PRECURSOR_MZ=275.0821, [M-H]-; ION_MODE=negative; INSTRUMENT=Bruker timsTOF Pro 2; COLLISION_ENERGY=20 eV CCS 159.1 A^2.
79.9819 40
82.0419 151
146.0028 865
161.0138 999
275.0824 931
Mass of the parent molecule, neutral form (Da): 276.0892. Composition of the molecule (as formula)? C9H16N4O4S. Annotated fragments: 161.0138 C3H5N4O2S-; 146.0028 C3H4N3O2S-; 82.0419 C3H4N3-. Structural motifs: carboxylic acid, sulfonamide. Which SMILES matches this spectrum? CC(CC)C(NS(=O)(=O)c1cnn(C)n1)C(=O)O.
